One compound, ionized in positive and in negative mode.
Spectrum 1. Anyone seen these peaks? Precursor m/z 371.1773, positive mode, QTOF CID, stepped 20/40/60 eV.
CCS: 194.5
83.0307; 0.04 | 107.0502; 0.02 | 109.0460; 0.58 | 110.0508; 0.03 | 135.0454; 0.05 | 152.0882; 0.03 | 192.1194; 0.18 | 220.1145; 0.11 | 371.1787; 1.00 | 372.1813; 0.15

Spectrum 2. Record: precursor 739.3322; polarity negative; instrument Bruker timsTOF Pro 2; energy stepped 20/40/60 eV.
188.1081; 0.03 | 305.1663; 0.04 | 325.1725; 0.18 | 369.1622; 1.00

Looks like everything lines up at 370.1700 from 371.1773 as [M+H]+; 370.1697 from 739.3322 as [2M-H]- neutral.
Formula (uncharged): C21H23FN2O3. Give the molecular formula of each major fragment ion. from the [M+H]+ precursor, 220.1145 C13H15FNO+, 192.1194 C12H15FN+, 109.0460 C7H6F+. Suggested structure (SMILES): O=C(O)c1ccc(CNC(=O)C2CCCN(Cc3cccc(F)c3)C2)cc1.
